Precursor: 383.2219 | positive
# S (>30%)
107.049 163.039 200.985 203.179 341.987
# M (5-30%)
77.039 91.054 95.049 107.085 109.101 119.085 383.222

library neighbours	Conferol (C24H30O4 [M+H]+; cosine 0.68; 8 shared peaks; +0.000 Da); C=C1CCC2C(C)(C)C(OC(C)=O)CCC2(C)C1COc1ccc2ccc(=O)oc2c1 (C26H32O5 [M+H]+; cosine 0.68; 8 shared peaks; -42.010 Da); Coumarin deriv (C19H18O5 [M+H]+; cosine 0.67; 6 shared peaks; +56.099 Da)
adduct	[M+H-H2O]+
neutral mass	400.2250
formula	C24H32O5
class	Phenylpropanoids and polyketides / Coumarins and derivatives
np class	Shikimates and Phenylpropanoids; Coumarins; Simple coumarins
groups	alcohol, benzene ring
smiles	CC1(O)CCC2C(C)(C)C(O)CCC2(C)C1COc1ccc2ccc(=O)oc2c1
name	7-[(2,6-dihydroxy-2,5,5,8a-tetramethyl-3,4,4a,6,7,8-hexahydro-1H-naphthalen-1-yl)methoxy]chromen-2-one
main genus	Ferula
instrument	Orbitrap ID-X, MSn scans merged into one pseudo-MS2
collision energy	stepped or merged NCE 20/30/40/60
